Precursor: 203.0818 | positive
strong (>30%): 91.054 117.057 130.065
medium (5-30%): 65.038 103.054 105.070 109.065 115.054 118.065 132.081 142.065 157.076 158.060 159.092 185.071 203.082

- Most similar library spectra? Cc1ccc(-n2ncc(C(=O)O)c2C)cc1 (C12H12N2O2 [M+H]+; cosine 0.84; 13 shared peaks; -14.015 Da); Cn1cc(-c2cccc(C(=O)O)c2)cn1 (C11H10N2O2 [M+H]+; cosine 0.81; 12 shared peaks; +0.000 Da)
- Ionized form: [M+H]+
- Which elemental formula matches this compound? C11H10N2O2
- Determine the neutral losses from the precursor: H2O (water) to 185.071; CO2 (carbon dioxide) to 159.092; CH2O2 (formic acid (or H2O + CO)) to 157.076
- SMILES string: Cc1ccccc1-n1cc(C(=O)O)cn1
- Compound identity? 1-(O-tolyl)-1H-pyrazole-4-carboxylic acid
- MS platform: Orbitrap ID-X
- Collision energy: NCE 45%
